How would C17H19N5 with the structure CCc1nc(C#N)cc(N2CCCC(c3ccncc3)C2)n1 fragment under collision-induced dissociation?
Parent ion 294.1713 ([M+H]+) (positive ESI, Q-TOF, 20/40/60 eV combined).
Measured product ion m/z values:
117.058	52
118.066	41
120.081	231
130.066	91
144.081	36
146.097	66
161.083	48
294.173	999
Ion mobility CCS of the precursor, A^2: 175.2
